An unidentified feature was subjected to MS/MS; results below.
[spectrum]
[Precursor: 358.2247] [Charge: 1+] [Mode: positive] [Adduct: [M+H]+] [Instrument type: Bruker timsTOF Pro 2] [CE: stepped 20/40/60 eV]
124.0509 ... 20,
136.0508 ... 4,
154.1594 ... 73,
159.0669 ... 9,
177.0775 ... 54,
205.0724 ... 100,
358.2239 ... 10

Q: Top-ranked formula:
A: C19H27N5O2
Q: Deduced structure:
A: Cn1ncc2c(=O)[nH]c(CCC(=O)N3CCC(C4CCCCC4)C3)nc21
